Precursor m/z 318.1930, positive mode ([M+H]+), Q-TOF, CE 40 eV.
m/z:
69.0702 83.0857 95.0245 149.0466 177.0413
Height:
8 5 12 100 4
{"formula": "C16H23N5O2", "rdbe": "8", "groups": "amide; pyrazole", "smiles": "CC1CC(C)(C)CCC1NC(=O)Cn1ncn2nccc2c1=O"}
